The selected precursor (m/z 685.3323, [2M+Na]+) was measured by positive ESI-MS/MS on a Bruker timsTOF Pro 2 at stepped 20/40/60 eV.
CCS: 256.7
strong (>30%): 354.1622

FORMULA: C18H25N3OS
